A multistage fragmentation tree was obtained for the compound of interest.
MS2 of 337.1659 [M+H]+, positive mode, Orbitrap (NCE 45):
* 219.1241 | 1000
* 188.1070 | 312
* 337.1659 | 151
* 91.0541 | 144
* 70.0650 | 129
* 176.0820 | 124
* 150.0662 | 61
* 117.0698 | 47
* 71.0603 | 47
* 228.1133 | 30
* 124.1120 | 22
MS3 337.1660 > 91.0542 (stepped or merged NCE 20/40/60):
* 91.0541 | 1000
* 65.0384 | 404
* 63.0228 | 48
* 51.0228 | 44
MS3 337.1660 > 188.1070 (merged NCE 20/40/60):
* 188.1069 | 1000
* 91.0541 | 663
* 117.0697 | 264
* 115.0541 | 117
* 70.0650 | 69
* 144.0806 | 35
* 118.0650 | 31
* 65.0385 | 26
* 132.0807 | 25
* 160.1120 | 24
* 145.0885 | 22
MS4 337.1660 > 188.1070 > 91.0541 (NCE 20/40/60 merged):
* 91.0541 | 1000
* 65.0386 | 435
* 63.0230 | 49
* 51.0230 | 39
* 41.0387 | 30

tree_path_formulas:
C19H21N4O2+ -(C12H14N4O2)-> C7H7+
C19H21N4O2+ -(C7H7N3O)-> C12H14NO+ -(C5H7NO)-> C7H7+
Neutral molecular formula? C19H20N4O2. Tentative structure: Cc1ccc2oc(N3CCN(C(=O)Cc4ccccc4)CC3)nc2n1.
